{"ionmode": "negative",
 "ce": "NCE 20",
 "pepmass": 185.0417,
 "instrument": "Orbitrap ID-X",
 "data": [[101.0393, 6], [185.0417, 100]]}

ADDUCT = [M-H]-
CANDIDATE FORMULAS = C9H8F2O2 (-1.4 ppm), C4H9ClF2N4 (+3.2 ppm), C12H7FO (+4.7 ppm)
FORMULA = C9H8F2O2
FRAGMENTS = 101.0393 C8H5-
SMILES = c1cc(C(C)(F)F)ccc1C(=O)O
